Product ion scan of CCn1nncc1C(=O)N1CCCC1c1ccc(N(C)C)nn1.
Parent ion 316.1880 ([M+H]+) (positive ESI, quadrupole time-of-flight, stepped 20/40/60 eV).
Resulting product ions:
MAJOR [30-100%]	176.119, 219.125, 316.188
MODERATE [5-30%]	132.073, 133.077, 161.096, 193.145, 288.182
